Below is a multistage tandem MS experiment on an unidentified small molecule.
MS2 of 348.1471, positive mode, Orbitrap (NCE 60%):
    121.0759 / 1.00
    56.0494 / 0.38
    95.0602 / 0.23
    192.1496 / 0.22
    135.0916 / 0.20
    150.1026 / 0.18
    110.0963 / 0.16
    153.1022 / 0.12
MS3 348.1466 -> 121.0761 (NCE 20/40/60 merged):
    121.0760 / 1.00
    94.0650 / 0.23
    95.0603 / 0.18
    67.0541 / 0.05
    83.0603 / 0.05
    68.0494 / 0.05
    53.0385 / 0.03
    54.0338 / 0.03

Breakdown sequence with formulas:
C18H23ClN3O2+ -(C11H14ClNO2)-> C7H9N2+
ADDUCT: [M+H]+
FORMULA: C18H22ClN3O2
NAME: 2-(4-chlorophenoxy)-2-methyl-1-{3-[(4-methyl-1H-pyrazol-1-yl)methyl]azetidin-1-yl}propan-1-one
SMILES: Cc1cnn(CC2CN(C(=O)C(C)(C)Oc3ccc(Cl)cc3)C2)c1
